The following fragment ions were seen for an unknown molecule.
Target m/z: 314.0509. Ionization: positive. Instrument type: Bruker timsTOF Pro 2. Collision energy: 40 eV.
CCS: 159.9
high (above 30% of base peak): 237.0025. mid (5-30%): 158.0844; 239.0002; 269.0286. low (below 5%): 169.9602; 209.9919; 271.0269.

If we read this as [M+H]+, the neutral should be 314.0509 - 1.0073 = 313.0436 Da.
Allowing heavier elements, C12H16BrN3O2 fits at +3.3 ppm (RDBE 6).
My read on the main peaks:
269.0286 C11H14BrN2O+, loss of formamide (or NH3 + CO) (CH3NO)
237.0025 C10H10BrN2+, loss of C2H7NO2
158.0844 C10H10N2+, loss of C2H7BrNO2
Bond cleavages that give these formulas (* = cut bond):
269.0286 *C1CC(OC)CN1c1cc(C)c(Br)cn1
237.0025 *C1CC(*)N(c2cc(C)c(Br)cn2)C1
Assigned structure COC1CC(C(N)=O)N(c2cc(C)c(Br)cn2)C1; molecular formula C12H16BrN3O2.
